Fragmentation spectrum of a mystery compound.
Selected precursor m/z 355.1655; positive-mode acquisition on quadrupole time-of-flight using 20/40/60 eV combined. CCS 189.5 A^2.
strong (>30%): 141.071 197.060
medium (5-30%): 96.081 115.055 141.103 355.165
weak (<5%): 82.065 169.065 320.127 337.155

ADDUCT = [M+H]+
FORMULA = C20H22N2O4
SMILES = NC(=O)CC1(O)CCCN(C(=O)c2ccc(Oc3ccccc3)cc2)C1
